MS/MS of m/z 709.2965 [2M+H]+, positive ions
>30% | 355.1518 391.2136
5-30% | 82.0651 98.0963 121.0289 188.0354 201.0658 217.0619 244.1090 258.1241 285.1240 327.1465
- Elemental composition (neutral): C17H18N6O3
- Identified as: 3-(3-{4-[(1H-1,2,3,4-tetrazol-5-yl)methyl]piperidine-1-carbonyl}-1,2-oxazol-5-yl)phenol
- Annotation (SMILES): O=C(c1cc(-c2cccc(O)c2)on1)N1CCC(Cc2nnn[nH]2)CC1
- Instrument: Bruker timsTOF Pro 2
- Energy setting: 20/40/60 eV combined
- Collision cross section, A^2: 261.6
